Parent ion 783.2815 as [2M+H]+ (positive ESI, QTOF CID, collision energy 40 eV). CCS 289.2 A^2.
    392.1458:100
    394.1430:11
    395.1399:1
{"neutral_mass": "391.1388", "formula": "C19H25N3O2S2", "fragments": "392.1458 C19H26N3O2S2+"}
